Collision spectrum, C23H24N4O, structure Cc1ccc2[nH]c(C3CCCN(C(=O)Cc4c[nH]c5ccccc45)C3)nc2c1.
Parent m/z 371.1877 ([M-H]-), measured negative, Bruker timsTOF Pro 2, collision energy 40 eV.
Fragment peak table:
big peaks (30-100%)	214.1349 [C13H16N3-]
mid-size peaks (5-30%)	145.0775 [C9H9N2-]
Ion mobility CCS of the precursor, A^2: 190.5
